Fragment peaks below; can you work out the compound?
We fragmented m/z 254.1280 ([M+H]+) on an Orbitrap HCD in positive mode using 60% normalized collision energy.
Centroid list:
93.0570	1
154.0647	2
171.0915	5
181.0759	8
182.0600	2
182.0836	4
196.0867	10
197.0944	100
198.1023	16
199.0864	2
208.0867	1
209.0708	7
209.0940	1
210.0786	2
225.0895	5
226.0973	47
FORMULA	C15H15N3O
NAME	Ethacridine
SMILES	CCOc1ccc2nc3cc(N)ccc3c(N)c2c1
